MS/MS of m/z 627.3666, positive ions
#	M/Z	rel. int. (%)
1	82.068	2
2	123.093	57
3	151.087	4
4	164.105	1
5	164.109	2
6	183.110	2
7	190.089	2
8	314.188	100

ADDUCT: [2M+H]+
FORMULA: C18H23N3O2
GROUPS: amide; methoxy; benzene ring; pyrazole
SMILES: COc1ccc2c(c1)CCCN2C(=O)Cc1c(C)nn(C)c1C
NAME: 1-(6-methoxy-1,2,3,4-tetrahydroquinolin-1-yl)-2-(1,3,5-trimethyl-1H-pyrazol-4-yl)ethan-1-one
INSTRUMENT: Bruker timsTOF Pro 2
COLLISION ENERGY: 60 eV
CCS: 260.9
